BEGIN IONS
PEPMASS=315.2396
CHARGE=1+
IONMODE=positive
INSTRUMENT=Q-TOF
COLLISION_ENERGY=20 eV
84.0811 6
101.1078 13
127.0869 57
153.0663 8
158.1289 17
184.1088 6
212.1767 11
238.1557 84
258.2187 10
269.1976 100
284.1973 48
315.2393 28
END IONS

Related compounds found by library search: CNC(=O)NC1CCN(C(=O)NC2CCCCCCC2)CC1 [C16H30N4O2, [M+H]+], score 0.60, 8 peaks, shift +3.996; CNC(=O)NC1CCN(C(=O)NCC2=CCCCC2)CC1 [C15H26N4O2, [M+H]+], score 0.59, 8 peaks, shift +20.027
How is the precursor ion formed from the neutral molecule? [M+H]+
Write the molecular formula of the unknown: C15H30N4O3
Identify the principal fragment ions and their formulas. 269.1976 C13H25N4O2+, 238.1557 C12H20N3O2+, 127.0869 C6H11N2O+
Putative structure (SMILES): CCCC(CNC(=O)N1CCC(NC(=O)NC)CC1)OCC
